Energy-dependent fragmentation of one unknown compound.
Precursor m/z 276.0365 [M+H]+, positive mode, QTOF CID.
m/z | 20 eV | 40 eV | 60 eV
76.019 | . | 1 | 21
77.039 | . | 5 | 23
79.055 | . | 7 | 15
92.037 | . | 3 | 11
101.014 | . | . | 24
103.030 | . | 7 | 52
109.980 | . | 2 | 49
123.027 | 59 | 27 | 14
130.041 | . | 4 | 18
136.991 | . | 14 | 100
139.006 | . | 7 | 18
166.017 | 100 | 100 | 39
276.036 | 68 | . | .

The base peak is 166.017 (C7H5ClN3+) when the collision energy is low and 136.991 (C6H2ClN2+) when it is high.
{"formula": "C13H10ClN3S", "smiles": "N#Cc1cnc(N2CCc3sccc3C2)c(Cl)c1"}
